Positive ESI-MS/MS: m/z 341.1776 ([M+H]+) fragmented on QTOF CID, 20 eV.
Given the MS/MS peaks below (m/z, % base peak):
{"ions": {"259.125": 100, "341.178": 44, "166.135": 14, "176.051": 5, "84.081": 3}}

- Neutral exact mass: 340.1699
- Fragmentation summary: 259.125 C15H16FN2O+, 176.051 C10H7FNO+, 84.081 C5H10N+
- Determine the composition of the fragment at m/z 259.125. C15H16FN2O+
- The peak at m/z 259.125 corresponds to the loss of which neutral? C4H6N2
- What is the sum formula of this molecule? C19H21FN4O
- Anyone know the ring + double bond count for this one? 11
- Inferred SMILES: Cc1cnn(CC2CCCN2C(=O)Cc2c[nH]c3cc(F)ccc23)c1
